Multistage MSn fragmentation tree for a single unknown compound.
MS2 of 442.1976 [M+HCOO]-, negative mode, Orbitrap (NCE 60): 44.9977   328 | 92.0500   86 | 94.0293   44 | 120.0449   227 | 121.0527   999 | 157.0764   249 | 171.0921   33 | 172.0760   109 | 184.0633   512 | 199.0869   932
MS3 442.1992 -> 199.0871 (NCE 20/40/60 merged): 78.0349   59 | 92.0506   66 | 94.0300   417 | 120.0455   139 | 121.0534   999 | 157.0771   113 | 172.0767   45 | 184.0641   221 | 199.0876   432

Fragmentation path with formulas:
C23H28N3O6- -(C11H17NO5)-> C12H11N2O-
- What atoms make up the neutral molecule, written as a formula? C22H27N3O4
- SMILES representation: Cc1cc(Oc2ccncc2)ccc1NC(=O)NCC12CCC(CO)(CC1)OC2
